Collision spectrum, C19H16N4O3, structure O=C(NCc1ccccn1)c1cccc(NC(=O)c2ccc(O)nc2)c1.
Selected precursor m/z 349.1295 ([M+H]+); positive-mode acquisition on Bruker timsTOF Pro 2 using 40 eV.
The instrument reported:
[92.0506,0.08]
[120.0453,0.03]
[122.0246,0.63]
[157.0769,0.03]
[167.0614,0.02]
[185.0719,0.15]
[186.0560,0.08]
[195.0562,0.08]
[212.0586,0.02]
[213.0668,0.45]
[241.0614,1.00]
[331.1196,0.03]
CCS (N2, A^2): 192.8
